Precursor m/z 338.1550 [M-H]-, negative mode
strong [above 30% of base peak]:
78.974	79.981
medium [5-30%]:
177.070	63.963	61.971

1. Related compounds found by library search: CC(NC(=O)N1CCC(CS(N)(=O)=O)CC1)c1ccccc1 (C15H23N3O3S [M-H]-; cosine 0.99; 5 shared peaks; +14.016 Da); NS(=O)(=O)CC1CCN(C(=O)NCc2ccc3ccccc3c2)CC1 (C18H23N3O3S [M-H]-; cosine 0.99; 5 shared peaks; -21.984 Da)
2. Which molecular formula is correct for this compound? C16H25N3O3S
3. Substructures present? sulfonamide; urea; benzene ring; piperidine
4. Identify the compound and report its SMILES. CCc1ccccc1CNC(=O)N1CCC(CS(N)(=O)=O)CC1
5. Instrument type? Bruker timsTOF Pro 2
6. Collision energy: 60 eV
7. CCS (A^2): 190.7
